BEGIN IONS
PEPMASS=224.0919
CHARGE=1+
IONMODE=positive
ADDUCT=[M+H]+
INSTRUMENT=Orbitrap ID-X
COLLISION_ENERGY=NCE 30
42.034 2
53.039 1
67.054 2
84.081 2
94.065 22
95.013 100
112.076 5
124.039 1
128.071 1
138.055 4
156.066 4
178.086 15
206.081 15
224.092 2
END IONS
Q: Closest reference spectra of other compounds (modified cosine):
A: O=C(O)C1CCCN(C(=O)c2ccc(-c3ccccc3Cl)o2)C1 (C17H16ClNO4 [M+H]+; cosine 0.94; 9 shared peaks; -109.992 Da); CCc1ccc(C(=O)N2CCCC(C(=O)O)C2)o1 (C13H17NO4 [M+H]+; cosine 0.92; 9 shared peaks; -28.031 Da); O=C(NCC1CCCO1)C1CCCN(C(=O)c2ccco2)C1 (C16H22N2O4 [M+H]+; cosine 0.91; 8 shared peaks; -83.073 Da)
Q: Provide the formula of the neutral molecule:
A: C11H13NO4
Q: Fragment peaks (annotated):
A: 206.081 C11H12NO3+, 178.086 C10H12NO2+, 156.066 C7H10NO3+, 138.055 C7H8NO2+, 112.076 C6H10NO+, 95.013 C5H3O2+, 94.065 C6H8N+
Q: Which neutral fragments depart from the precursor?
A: H2O (water) to 206.081; CH2O2 (formic acid (or H2O + CO)) to 178.086
Q: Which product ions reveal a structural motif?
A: 84.081 = tetrahydropyridinium (piperidine type)
Q: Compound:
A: 1-(furan-2-carbonyl)piperidine-3-carboxylic Acid
Q: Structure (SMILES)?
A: O=C(O)C1CCCN(C(=O)c2ccco2)C1
